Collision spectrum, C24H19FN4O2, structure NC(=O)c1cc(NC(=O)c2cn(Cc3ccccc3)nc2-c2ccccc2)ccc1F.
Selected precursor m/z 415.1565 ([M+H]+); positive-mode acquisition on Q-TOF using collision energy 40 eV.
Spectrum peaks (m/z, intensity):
91.055 (999), 157.077 (24, C10H9N2+), 171.056 (218), 235.123 (39, C16H15N2+), 261.103 (63), 308.084 (46, C17H11FN3O2+), 398.130 (41, C24H17FN3O2+)
